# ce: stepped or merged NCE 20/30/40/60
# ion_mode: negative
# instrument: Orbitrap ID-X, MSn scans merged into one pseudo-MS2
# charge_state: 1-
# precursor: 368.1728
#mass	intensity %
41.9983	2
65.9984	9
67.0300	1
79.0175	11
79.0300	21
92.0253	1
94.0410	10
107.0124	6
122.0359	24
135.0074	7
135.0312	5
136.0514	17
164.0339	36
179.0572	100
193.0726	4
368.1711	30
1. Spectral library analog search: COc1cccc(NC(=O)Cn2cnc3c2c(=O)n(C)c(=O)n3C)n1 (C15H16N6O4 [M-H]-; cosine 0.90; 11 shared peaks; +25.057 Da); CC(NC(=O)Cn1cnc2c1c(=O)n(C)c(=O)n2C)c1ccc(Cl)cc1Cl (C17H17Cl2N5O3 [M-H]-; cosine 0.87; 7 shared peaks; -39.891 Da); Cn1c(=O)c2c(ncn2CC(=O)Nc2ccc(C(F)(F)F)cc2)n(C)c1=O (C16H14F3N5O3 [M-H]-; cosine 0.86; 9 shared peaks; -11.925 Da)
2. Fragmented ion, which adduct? [M-H]-
3. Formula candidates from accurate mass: C19H23N5O3 (0.0 ppm), C18H31Cl2F2N (-0.2 ppm), C16H32FNO3S2 (-1.9 ppm), C16H29F2NO4S (+4.2 ppm); 26 CHNOPSFCl formulas within 5 ppm
4. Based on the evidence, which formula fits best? C19H23N5O3
5. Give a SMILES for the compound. CCC(C)c1ccc(NC(=O)Cn2cnc3c2c(=O)n(C)c(=O)n3C)cc1
